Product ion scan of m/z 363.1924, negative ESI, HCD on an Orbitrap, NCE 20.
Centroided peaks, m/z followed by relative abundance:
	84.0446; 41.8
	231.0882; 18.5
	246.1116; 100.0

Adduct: [M-H]-
Neutral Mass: 364.1998
Formula: C19H28N2O5
Smiles: COC(=O)CCCNC(=O)C(CC(C)C)NC(=O)c1ccc(OC)cc1
